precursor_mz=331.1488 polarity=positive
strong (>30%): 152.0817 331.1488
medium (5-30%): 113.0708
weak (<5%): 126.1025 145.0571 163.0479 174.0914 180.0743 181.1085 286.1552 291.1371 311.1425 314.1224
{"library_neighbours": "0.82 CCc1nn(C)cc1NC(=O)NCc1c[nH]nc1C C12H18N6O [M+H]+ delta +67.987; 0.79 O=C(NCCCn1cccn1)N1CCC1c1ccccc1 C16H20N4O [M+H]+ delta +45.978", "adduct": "[M+H]+", "neutral_mass": "330.1416", "candidate_formulas": "C13H17F3N6O (-0.2 ppm), C15H23FN2O3S (+0.6 ppm), C15H20F6O (-0.9 ppm), C16H16F2N6 (+3.2 ppm), C18H22N2O2S (+4.0 ppm); 29 CHNOPSFCl formulas within 5 ppm", "formula": "C13H17F3N6O", "fragments": "152.0817 C7H10N3O+", "smiles": "CCc1nn(C)cc1NC(=O)NCc1cc(C(F)(F)F)nn1C", "instrument": "Orbitrap ID-X", "collision_energy": "NCE 20%"}
